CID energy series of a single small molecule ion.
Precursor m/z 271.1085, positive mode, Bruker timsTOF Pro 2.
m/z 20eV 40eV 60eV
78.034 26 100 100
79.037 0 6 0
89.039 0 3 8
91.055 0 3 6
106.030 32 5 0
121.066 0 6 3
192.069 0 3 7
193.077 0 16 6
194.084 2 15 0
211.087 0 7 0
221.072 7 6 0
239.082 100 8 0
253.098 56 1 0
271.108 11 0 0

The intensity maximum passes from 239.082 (C14H11N2O2+) at low energy to 78.034 (C5H4N+) at high energy.
ADDUCT: [M+H]+
FRAGMENTS: 253.098 C15H13N2O2+; 239.082 C14H11N2O2+; 194.084 C13H10N2+; 193.077 C13H9N2+; 106.030 C6H4NO+; 78.034 C5H4N+
FORMULA: C15H14N2O3
SMILES: COC(=O)c1ccc(C)c(NC(=O)c2ccccn2)c1
